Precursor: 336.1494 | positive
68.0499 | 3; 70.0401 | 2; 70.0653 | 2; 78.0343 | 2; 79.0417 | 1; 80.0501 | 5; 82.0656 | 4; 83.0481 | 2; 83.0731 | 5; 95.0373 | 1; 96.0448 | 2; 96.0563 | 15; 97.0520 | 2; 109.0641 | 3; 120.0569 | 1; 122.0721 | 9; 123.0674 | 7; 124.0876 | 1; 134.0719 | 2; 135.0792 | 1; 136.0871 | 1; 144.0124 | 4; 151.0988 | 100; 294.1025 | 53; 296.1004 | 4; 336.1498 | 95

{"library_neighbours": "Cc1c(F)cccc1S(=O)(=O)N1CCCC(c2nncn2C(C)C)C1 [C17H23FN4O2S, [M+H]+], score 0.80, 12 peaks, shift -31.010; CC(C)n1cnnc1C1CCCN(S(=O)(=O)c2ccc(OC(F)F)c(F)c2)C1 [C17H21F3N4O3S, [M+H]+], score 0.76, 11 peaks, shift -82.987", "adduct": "[M+H]+", "formula": "C15H21N5O2S", "smiles": "CC(C)n1cnnc1C1CCCN(S(=O)(=O)c2cccnc2)C1", "instrument": "Bruker timsTOF Pro 2", "collision_energy": "stepped 20/40/60 eV", "ccs": "175.9"}
